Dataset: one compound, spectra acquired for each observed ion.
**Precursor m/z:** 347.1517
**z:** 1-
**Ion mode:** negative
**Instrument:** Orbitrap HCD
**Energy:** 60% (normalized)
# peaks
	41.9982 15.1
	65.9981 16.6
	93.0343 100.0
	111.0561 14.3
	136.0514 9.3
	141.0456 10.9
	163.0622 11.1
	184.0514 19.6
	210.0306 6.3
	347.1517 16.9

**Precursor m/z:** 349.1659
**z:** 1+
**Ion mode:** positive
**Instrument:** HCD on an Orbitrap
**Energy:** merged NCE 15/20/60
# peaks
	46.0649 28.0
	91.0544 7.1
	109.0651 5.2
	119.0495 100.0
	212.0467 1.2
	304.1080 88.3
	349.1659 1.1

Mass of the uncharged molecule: 348.1590 from 347.1517 as [M-H]-; 348.1586 from 349.1659 as [M+H]+.
Q: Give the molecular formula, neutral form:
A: C20H20N4O2
Q: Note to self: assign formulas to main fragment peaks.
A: from the [M+H]+ precursor, 304.1080 C18H14N3O2+; 119.0495 C8H7O+; 91.0544 C7H7+; 46.0649 C2H8N+
Q: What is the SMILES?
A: Cc1ccc(C(=O)Nc2c(C(=O)N(C)C)cnn2-c2ccccc2)cc1
Q: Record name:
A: N,N-dimethyl-5-[(4-methylbenzoyl)amino]-1-phenyl-1H-pyrazole-4-carboxamide
